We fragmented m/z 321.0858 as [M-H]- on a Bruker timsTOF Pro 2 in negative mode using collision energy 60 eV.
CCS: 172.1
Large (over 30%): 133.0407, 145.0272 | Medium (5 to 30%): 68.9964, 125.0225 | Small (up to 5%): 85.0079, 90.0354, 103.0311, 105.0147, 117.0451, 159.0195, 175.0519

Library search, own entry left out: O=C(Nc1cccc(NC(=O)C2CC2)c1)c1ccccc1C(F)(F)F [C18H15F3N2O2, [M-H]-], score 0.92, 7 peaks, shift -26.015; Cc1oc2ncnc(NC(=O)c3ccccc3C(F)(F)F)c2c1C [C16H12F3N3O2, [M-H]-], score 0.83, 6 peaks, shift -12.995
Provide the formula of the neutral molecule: C16H13F3N2O2
Exercise: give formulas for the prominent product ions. 145.0272 C7H4F3-; 133.0407 C7H5N2O-; 68.9964 CF3-
Double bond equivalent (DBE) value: 10
Predicted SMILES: CC(=O)Nc1cccc(NC(=O)c2ccccc2C(F)(F)F)c1
